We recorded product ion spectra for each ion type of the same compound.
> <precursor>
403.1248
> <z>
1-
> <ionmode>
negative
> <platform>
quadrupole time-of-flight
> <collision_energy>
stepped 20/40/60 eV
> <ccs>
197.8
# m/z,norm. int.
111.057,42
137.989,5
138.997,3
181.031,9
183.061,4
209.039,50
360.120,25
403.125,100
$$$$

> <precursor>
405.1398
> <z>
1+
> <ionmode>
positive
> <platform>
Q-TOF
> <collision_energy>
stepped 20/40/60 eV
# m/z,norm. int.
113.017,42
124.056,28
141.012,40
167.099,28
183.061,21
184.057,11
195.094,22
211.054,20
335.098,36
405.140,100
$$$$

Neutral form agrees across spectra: 404.1321 from 403.1248 as [M-H]-, 404.1325 from 405.1398 as [M+H]+.
Formula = C19H21FN4O3S
Fragments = from the [M+H]+ precursor, 335.098 C15H16FN4O2S+, 195.094 C10H12FN2O+, 167.099 C9H12FN2+, 124.056 C7H7FN+, 113.017 C4H5N2S+
Smiles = CC(C)C(=O)Nc1nc(CC(=O)N2CCNC(=O)C2c2ccccc2F)cs1
